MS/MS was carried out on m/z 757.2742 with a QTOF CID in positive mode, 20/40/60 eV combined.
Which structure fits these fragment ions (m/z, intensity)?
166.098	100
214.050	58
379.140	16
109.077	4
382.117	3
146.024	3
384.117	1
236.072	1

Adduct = [2M+H]+
Neutral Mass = 378.1328
Formula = C20H18N4O4
Precursor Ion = C40H37N8O8+
Smiles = c1(NC(=O)NC)ccc(NC(=O)c2ccccc2NC(=O)c2ccco2)cc1
Name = N-[2-({4-[(methylcarbamoyl)amino]phenyl}carbamoyl)phenyl]furan-2-carboxamide
